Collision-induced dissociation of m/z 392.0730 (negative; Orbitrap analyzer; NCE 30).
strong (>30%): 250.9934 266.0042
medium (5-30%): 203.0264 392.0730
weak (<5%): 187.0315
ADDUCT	[M-H]-
CANDIDATE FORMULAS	C19H20ClNO4S (+0.3 ppm), C10H24N3O7PS2 (+2.4 ppm), C13H15N9O2S2 (+3.2 ppm); 84 CHNOPSFCl formulas within 5 ppm
FORMULA	C19H20ClNO4S
FRAGMENTS	266.0042 C12H9ClNO2S-, 250.9934 C12H8ClO2S-
SMILES	O=C(O)C1(NS(=O)(=O)c2ccc(-c3ccc(Cl)cc3)cc2)CCCCC1
